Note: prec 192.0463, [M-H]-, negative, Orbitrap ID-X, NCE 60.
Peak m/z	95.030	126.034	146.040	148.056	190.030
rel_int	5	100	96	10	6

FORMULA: C10H8FNO2
GROUPS: carboxylic acid; benzene ring; indole; aryl fluoride
SMILES: O=C(O)Cc1c[nH]c2cc(F)ccc12
NAME: 6-Fluoroindole-3-acetic acid
